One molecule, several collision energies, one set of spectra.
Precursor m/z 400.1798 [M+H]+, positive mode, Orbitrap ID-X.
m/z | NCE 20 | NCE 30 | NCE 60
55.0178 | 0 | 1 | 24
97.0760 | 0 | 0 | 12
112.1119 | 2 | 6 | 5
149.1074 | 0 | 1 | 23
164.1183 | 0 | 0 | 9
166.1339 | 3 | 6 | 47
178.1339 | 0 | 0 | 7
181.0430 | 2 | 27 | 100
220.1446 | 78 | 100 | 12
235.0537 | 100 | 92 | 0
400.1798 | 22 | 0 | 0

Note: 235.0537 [C11H11N2O2S+] is the top peak at low CE, replaced by 181.0430 [C8H9N2OS+] once the energy is high.
fragments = 235.0537 C11H11N2O2S+; 220.1446 C12H18N3O+; 181.0430 C8H9N2OS+; 166.1339 C9H16N3+; 149.1074 C9H13N2+; 97.0760 C5H9N2+; 55.0178 C3H3O+
formula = C20H25N5O2S
smiles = Cc1cc(C2CCCN(C(=O)CCn3cnc4sc(C)c(C)c4c3=O)C2)n[nH]1
